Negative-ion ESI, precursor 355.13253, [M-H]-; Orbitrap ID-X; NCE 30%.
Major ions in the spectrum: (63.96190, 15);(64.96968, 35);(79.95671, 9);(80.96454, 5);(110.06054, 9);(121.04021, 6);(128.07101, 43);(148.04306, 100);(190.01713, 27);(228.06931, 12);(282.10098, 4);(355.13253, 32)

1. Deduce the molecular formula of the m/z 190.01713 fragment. C6H8NO4S-
2. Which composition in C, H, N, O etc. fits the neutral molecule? C16H24N2O5S
3. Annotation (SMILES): COCCN(Cc1ccccc1)S(=O)(=O)N1CCC(C(=O)O)CC1
